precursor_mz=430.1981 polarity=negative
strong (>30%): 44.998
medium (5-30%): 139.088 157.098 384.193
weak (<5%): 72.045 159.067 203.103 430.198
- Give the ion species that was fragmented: [M+HCOO]-
- What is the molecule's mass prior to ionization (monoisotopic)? 385.2002
- Possible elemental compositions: C21H27N3O4 (-0.7 ppm), C13H29ClFN7O3 (-1.4 ppm), C14H27N9O2S (-2.5 ppm), C22H23N7 (-4.1 ppm); 31 CHNOPSFCl formulas within 5 ppm
- What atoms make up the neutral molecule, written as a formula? C21H27N3O4
- State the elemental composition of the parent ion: C22H28N3O6-
- Fragmentation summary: 384.193 C21H26N3O4-, 157.098 C7H13N2O2-, 139.088 C7H11N2O-
- In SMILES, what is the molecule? CNC(=O)CC1CN(C(=O)NCCc2ccc(OC)c3ccccc23)CC1O
- Which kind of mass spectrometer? Orbitrap ID-X, MSn scans merged into one pseudo-MS2
- Collision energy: NCE 15/20/40/60 merged
